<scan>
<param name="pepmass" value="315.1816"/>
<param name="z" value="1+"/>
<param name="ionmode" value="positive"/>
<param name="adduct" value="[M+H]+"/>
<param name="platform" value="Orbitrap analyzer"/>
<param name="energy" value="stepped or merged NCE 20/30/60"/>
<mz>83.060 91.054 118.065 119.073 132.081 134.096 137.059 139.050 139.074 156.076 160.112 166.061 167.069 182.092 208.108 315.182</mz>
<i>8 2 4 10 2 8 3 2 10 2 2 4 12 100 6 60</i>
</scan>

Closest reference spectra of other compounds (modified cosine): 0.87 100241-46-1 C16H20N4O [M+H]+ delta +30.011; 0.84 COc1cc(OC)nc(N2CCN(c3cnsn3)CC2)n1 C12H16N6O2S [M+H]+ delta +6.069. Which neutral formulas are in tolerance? C17H22N4O2 (+0.2 ppm), C9H24ClFN8O (-0.8 ppm), C12H25F3N4S (-2.8 ppm), C12H23ClN8 (+2.9 ppm), C12H22F4N4O (+4.3 ppm); 14 CHNOPSFCl formulas within 5 ppm. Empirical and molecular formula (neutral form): C17H22N4O2. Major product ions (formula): 208.108 C10H14N3O2+, 182.092 C8H12N3O2+, 167.069 C7H9N3O2+, 166.061 C7H8N3O2+, 139.074 C6H9N3O+, 134.096 C9H12N+, 119.073 C8H9N+, 83.060 C4H7N2+. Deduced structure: COc1cc(OC)nc(N2CCN(c3cccc(C)c3)CC2)n1.
